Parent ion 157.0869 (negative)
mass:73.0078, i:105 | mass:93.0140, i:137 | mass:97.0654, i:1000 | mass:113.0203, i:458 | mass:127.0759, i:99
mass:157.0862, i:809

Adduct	[M-H]-
Neutral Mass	158.0943
Formula	C8H14O3
Neutral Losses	CH2O (formaldehyde) to 127.0759
Smiles	CC(C)CC1(C(=O)O)COC1
Instrument	Orbitrap ID-X
Collision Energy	stepped or merged NCE 20/30/60
